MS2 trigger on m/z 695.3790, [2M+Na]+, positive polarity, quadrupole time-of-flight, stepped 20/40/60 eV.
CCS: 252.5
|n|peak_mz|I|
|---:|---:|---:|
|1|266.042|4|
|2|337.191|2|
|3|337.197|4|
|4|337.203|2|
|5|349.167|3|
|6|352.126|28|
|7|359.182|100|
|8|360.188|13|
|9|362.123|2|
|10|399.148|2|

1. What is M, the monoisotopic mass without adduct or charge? 336.1950
2. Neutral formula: C20H24N4O
3. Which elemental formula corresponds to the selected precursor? C40H48N8NaO2+
4. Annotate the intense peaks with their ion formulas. 359.182 C20H24N4NaO+
